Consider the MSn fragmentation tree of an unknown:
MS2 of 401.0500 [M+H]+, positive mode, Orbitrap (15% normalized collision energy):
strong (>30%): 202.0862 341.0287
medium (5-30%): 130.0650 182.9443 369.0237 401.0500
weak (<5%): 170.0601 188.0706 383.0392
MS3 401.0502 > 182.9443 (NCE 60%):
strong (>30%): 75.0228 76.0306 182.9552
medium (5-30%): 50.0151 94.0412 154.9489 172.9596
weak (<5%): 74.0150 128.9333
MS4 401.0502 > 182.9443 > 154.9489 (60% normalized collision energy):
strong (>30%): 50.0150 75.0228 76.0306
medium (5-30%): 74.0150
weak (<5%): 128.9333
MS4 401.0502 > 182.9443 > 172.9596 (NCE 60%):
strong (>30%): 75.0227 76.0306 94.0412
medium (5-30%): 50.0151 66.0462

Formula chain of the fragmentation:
C19H18BrN2O3+ -(C12H14N2O2)-> C7H4BrO+ -(CO)-> C6H4Br+
Give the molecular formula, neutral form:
C19H17BrN2O3
What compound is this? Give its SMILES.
COC(=O)C(Cc1c[nH]c2ccccc12)NC(=O)c1ccc(Br)cc1
